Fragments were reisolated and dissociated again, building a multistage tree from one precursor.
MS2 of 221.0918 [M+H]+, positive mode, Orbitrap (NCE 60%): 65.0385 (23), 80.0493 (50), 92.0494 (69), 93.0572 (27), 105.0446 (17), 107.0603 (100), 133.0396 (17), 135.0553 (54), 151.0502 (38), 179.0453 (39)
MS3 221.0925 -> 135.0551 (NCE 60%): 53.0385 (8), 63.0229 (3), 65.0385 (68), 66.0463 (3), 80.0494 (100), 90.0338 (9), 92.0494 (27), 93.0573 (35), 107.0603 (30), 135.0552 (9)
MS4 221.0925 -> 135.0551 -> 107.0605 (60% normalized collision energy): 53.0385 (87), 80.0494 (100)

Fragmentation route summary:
C11H13N2O3+ -(C4H6O2)-> C7H7N2O+ -(CO)-> C6H7N2+
Top-ranked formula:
C11H12N2O3
Structural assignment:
c1c(C(=O)O)ccc2[nH]c(=O)n(C(C)C)c12
